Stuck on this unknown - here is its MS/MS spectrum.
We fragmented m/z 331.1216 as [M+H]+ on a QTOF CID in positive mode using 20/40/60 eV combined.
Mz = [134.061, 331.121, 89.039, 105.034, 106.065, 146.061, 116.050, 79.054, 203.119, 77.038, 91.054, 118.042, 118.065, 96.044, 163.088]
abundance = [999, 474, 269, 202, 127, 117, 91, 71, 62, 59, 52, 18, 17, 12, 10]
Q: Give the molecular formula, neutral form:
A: C18H19ClN2O2
Q: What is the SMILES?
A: NCc1ccc(C(=O)N2CCC(Oc3ccccc3Cl)C2)cc1
Q: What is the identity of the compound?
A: 1-{4-[3-(2-chlorophenoxy)pyrrolidine-1-carbonyl]phenyl}methanamine
